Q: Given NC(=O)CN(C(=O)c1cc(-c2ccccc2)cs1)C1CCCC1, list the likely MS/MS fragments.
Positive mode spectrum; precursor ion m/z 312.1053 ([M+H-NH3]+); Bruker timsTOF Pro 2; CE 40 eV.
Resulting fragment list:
115.054	13
159.027	3
187.022	100
189.019	6
Ion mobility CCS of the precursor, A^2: 174.9
